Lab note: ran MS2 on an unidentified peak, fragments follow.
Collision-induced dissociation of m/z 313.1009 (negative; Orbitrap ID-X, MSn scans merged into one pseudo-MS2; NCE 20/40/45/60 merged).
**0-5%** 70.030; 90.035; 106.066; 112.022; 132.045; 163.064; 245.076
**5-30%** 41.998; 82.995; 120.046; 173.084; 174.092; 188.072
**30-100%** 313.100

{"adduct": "[M-H]-", "neutral_mass": "314.1089", "precursor_ion": "C17H17N2O2S-", "fragments": "188.072 C11H10NO2-; 174.092 C11H12NO-; 173.084 C11H11NO-", "diagnostic_ions": "41.998 = cyanate", "formula": "C17H18N2O2S", "rdbe": "10", "groups": "amide; benzene ring; thiophene", "smiles": "O=C(Cc1ccc(NC(=O)C2CC2)cc1)NCc1cccs1"}
